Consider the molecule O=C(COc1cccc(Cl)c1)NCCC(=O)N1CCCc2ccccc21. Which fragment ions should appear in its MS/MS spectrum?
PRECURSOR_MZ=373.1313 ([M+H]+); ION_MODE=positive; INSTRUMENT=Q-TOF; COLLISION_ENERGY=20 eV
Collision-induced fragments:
above 30% of base peak: 134.0968 [C9H12N+] 240.0430 [C11H11ClNO3+]
5-30%: 112.0398 [C5H6NO2+] 198.0323 [C9H9ClNO2+] 373.1325 [C20H22ClN2O3+]
Ion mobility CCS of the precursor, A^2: 194.6
